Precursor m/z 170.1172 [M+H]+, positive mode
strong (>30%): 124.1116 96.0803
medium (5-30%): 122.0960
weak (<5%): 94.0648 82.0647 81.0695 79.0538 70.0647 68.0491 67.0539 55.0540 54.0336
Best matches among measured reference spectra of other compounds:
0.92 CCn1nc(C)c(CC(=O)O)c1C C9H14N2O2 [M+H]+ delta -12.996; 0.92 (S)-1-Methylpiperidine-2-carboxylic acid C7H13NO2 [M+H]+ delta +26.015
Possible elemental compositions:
C9H15NO2 (-2.1 ppm)
Which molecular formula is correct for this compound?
C9H15NO2
Annotated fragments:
124.1116 C8H14N+, 122.0960 C8H12N+, 96.0803 C6H10N+
What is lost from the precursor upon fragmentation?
CH2O2 (formic acid (or H2O + CO)) to 124.1116
Substructures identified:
carboxylic acid; tertiary amine; piperidine; pyrrolidine
Can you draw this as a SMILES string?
O=C(O)C1CCCC2CCCN21
Instrument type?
Orbitrap ID-X
Collision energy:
NCE 60
